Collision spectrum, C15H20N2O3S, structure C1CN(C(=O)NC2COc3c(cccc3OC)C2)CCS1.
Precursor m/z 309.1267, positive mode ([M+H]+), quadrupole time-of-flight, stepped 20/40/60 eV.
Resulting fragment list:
Low abundance, <5%: 70.029, 77.039, 171.059
Less abundant, 5-30%: 76.022, 87.026, 103.055, 106.049, 130.033, 131.050, 163.076
Abundant, >30%: 104.054, 309.127
Collision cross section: 172.6
